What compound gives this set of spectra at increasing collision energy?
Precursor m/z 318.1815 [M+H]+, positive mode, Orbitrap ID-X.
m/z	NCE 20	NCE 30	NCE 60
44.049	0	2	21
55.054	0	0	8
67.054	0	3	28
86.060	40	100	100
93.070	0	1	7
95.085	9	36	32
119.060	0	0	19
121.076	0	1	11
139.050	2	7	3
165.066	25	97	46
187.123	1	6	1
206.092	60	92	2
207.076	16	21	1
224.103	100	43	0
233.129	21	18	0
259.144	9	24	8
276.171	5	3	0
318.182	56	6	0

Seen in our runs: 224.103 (C10H14N3O3+) tops the low-energy scan, 86.060 (C4H8NO+) tops the high-energy scan.
1. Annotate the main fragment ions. 259.144 C15H19N2O2+, 233.129 C13H17N2O2+, 224.103 C10H14N3O3+, 207.076 C10H11N2O3+, 206.092 C10H12N3O2+, 165.066 C8H9N2O2+, 121.076 C7H9N2+, 119.060 C7H7N2+
2. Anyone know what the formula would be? C17H23N3O3
3. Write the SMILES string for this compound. C1N(c2cccc(C(=O)O)n2)CCN(C(C)=O)C12CCCCC2
